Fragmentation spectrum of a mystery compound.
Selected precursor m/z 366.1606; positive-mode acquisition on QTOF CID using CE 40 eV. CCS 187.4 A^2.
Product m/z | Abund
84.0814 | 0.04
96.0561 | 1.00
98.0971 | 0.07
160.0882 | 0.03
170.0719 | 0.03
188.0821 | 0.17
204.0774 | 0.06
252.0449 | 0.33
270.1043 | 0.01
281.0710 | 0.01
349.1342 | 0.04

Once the [M+H]+ adduct is accounted for, M = 366.1606 - 1.0073 = 365.1533 Da.
Mass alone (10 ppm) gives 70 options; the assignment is C16H23N5O3S, error +3.2 ppm, RDBE 8.
Assign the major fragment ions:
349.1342 C16H21N4O3S+, loss of ammonia (H3N)
252.0449 C10H10N3O3S+, loss of C6H14N2
188.0821 C10H10N3O+, loss of C6H14N2O2S
160.0882 C9H10N3+, loss of C7H14N2O3S
98.0971 C6H12N+, loss of C10H12N4O3S
96.0561 C4H6N3+, loss of C12H18N2O3S
84.0814 C5H10N+, loss of C11H14N4O3S; tetrahydropyridinium (piperidine type)
Structural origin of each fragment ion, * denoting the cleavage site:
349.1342 *CC1CCCCN1S(=O)(=O)c1ccc(OCc2ncnn2C)cc1
252.0449 *S(=O)(=O)c1ccc(OCc2ncnn2C)cc1
188.0821 *c1ccc(OCc2ncnn2C)cc1
96.0561 *Cc1ncnn1C
The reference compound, Cn1ncnc1COc1ccc(S(=O)(=O)N2CCCCC2CN)cc1, has the formula C16H23N5O3S.
